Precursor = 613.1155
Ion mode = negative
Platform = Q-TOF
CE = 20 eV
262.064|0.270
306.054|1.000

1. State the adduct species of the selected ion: [2M-H]-
2. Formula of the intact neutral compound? C15H14ClNO4
3. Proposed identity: 5-{[3-(2-chlorophenyl)propyl]carbamoyl}furan-2-carboxylic acid
4. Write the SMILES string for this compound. O=C(O)c1ccc(C(=O)NCCCc2ccccc2Cl)o1
